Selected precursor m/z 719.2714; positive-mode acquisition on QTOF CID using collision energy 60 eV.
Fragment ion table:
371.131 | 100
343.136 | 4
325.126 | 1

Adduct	[2M+Na]+
Formula	C14H19F3N4O3
